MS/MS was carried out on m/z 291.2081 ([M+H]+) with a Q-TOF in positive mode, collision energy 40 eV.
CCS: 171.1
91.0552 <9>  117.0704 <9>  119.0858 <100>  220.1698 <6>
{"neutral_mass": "290.1994", "candidate_formulas": "C15H31O3P (-0.9 ppm), C16H31ClO2 (-1.5 ppm), C10H26N8S (+2.4 ppm), C17H26N2O2 (+4.8 ppm), C14H30N2O2S (-6.8 ppm); 9 CHNOPSFCl formulas within 10 ppm", "formula": "C17H26N2O2", "precursor_ion": "C17H27N2O2+", "rdbe": "6", "groups": "amide, primary amine, benzene ring", "smiles": "C(CN(CC1CCCO1)C(=O)C(C)N)c1ccc(C)cc1"}
